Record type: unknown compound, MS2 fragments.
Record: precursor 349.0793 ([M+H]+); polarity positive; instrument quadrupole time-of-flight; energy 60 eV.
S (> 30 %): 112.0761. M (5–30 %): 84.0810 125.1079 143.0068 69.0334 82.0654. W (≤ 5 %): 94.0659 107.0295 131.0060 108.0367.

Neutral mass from [M+H]+: 349.0793 - 1.0073 = 348.0720 Da.
formula_candidates=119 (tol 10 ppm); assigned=C14H18ClFN2O3S; error=+2.7 ppm; rdbe=6
Here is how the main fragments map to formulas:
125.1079 C7H13N2+, loss of C7H6ClFO3S
112.0761 C6H10NO+, loss of C8H9ClFNO2S
84.0810 C5H10N+, loss of C9H9ClFNO3S
82.0654 C5H8N+, loss of C9H11ClFNO3S
69.0334 C4H5O+, loss of C10H14ClFN2O2S
Each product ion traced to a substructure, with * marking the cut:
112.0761 *CCN1CCCC1=O
69.0334 *CCCC(*)=O
Correct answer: Cc1cc(S(=O)(=O)N(C)CCN2CCCC2=O)c(Cl)cc1F with formula C14H18ClFN2O3S
